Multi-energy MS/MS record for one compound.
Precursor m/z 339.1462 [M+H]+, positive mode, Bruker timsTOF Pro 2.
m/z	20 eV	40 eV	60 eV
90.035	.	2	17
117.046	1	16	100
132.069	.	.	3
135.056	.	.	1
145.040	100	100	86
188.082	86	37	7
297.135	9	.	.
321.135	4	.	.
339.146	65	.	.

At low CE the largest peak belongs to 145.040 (C8H5N2O+); by high CE, 117.046 (C7H5N2+) is largest.
FRAGMENTS	188.082 C10H10N3O+, 145.040 C8H5N2O+, 117.046 C7H5N2+, 90.035 C6H4N+
FORMULA	C18H18N4O3
SMILES	CC(=O)Nc1cccc(OCCNC(=O)c2ccc3[nH]cnc3c2)c1
NAME	N-[2-(3-acetamidophenoxy)ethyl]-1H-1,3-benzodiazole-5-carboxamide
